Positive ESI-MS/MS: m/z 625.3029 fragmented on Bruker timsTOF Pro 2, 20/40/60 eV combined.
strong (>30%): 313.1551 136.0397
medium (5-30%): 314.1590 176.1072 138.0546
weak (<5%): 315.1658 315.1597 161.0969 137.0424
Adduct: [2M+H]+
Formula: C18H20N2O3
Precursor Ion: C36H41N4O6+
Rdbe: 10
Groups: amide; methoxy; benzene ring; pyridine; pyrrolidine
Smiles: COc1cccc(C2CCCN2C(=O)c2ccc(=O)n(C)c2)c1
Name: 5-[2-(3-methoxyphenyl)pyrrolidine-1-carbonyl]-1-methyl-1,2-dihydropyridin-2-one
